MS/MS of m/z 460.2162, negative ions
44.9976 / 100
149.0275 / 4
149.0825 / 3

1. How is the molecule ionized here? [M+HCOO]-
2. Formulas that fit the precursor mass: C22H27F2N5O (-0.9 ppm), C16H37N3O5S2 (+1.3 ppm), C21H31F2NO5 (+2.3 ppm), C19H36F3NOS2 (-2.5 ppm); 36 CHNOPSFCl formulas within 5 ppm
3. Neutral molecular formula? C22H27F2N5O
4. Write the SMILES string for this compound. O=C(CCC1CCN(c2cc(NC3CC3)ncn2)CC1)NCc1cc(F)ccc1F
5. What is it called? 3-{1-[6-(CYCLOPROPYLAMINO)PYRIMIDIN-4-YL]PIPERIDIN-4-YL}-N-[(2,5-DIFLUOROPHENYL)METHYL]PROPANAMIDE
6. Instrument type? Orbitrap ID-X
7. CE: NCE 60
